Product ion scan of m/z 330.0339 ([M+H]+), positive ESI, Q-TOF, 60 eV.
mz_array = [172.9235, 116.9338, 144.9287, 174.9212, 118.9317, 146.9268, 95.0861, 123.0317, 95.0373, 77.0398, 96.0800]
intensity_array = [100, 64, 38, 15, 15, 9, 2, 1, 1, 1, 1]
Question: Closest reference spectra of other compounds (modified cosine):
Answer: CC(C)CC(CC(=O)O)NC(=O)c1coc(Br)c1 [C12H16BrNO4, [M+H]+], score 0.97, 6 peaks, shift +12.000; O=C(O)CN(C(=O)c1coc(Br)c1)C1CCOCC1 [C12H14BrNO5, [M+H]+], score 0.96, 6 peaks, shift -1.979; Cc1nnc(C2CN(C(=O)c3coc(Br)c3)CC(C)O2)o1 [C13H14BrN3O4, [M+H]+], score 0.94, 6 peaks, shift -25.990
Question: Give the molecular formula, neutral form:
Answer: C13H16BrNO4
Question: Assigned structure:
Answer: O=C(O)CC1CCCN(C(=O)c2coc(Br)c2)CC1
